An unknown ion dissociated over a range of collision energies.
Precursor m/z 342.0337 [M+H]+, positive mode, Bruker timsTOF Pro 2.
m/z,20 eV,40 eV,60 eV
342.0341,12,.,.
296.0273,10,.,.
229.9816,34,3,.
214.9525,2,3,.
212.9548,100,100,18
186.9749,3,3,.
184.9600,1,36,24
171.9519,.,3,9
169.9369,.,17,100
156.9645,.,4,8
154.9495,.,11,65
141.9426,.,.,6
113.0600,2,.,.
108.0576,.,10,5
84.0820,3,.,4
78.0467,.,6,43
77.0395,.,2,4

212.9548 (C8H6BrO2+) dominates at low energy and 169.9369 (C6H3BrO+) at high energy.
Which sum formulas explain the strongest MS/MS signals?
296.0273 C13H15BrNO2+; 229.9816 C8H9BrNO2+; 212.9548 C8H6BrO2+; 184.9600 C7H6BrO+; 169.9369 C6H3BrO+; 154.9495 C6H4Br+; 108.0576 C7H8O+; 78.0467 C6H6+
So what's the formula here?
C14H16BrNO4
Structure, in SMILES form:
COc1ccc(Br)c(C(=O)NC(C)(C(=O)O)C2CC2)c1
